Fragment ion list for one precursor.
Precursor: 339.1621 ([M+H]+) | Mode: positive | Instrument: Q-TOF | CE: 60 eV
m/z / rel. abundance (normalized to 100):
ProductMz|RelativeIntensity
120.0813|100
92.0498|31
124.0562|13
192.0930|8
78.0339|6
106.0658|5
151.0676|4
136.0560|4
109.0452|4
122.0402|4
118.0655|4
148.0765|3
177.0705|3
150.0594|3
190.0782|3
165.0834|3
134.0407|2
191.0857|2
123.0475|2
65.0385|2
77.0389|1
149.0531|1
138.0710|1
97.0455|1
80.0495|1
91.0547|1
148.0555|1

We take [M+H]+, so the intact neutral weighs 339.1621 - 1.0073 = 338.1548 Da.
My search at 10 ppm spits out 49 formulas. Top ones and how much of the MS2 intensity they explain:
C19H19FN4O +1.6 ppm, 98%
C16H20F2N4O2 -1.8 ppm, 98%
C9H17F3N10O +2.8 ppm, 98%
C12H16F2N10 +6.1 ppm, 98%
The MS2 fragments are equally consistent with C19H19FN4O and with C12H16F2N10; C19H19FN4O is the formula (+1.6 ppm, RDBE 12).
My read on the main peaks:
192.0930 C10H11FN3+, loss of C9H9NO
148.0765 C9H10NO+, loss of C10H10FN3
120.0813 C8H10N+, loss of C11H10FN3O
118.0655 C8H8N+, loss of C11H12FN3O
109.0452 C7H6F+, loss of C12H14N4O; fluorobenzyl
92.0498 C6H6N+, loss of C13H14FN3O
78.0339 C5H4N+, loss of C14H16FN3O
The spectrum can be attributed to N-[4-(4-fluorophenyl)-1-methyl-1H-imidazol-5-yl]-4-(pyridin-2-yl)butanamide, C19H19FN4O, Cn1cnc(-c2ccc(F)cc2)c1NC(=O)CCCc1ccccn1.
